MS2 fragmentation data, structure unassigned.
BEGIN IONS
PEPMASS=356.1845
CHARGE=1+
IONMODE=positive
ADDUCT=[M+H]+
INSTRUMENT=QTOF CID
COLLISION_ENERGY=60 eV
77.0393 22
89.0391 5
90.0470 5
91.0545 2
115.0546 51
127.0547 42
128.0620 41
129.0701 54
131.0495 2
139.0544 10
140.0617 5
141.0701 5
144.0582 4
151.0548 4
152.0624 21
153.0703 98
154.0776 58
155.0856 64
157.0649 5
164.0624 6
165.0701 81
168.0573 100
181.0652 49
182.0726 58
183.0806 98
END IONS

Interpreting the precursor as [M+H]+ gives M = 356.1845 - 1.0073, i.e. 355.1772 Da.
Accurate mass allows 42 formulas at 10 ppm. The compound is C21H25NO4 (-3.2 ppm, 10 rings plus double bonds).
Fragment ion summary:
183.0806 C13H11O+, loss of C8H15NO3
182.0726 C13H10O+, loss of C8H16NO3
181.0652 C13H9O+, loss of C8H17NO3
168.0573 C12H8O+, loss of C9H18NO3
165.0701 C13H9+, loss of C8H17NO4
155.0856 C12H11+, loss of C9H15NO4
154.0776 C12H10+, loss of C9H16NO4
153.0703 C12H9+, loss of C9H17NO4
77.0393 C6H5+, loss of C15H21NO4; phenyl
It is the C21H25NO4 compound drawn as O=C(O)C(CNCc1cccc(Oc2ccccc2)c1)C1CCOCC1.
